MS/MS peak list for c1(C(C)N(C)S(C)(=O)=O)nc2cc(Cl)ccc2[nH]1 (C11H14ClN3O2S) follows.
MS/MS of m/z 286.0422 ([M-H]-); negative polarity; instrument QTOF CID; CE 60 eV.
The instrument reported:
+++ (above 30% of base peak)	92.9882 / 108.0116 [C2H6NO2S-] / 141.0455 [C9H5N2-] / 177.0223 [C9H6ClN2-]
++ (5-30%)	78.9850 [CH3O2S-] / 176.0019
+ (below 5%)	63.9620 [O2S-] / 114.0217 [C7H2N2-] / 115.0289 [C7H3N2-] / 151.0074 [C7H4ClN2-]
Ion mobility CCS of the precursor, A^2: 171.1
